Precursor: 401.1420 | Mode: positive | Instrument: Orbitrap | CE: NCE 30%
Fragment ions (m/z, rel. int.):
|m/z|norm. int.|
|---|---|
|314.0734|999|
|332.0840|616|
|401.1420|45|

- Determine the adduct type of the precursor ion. [M+H]+
- Theoretical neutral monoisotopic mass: 400.1347
- Formula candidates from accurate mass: C20H18F2N4O3 (+0.1 ppm), C12H20ClF3N8O2 (-0.7 ppm), C15H27ClF2N4S2 (+3.4 ppm), C19H22F2O7 (+3.4 ppm); 76 CHNOPSFCl formulas within 5 ppm
- Best-fit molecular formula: C20H18F2N4O3
- Give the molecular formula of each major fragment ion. 314.0734 C16H10F2N3O2+
- What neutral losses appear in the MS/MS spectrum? C4H9NO (morpholine) to 314.0734
- Candidate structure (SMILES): O=C(Cn1nc(C(=O)N2CCOCC2)c2ccccc21)Nc1ccc(F)cc1F
- What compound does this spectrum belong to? N-(2,4-DIFLUOROPHENYL)-2-[3-(MORPHOLINE-4-CARBONYL)-1H-INDAZOL-1-YL]ACETAMIDE
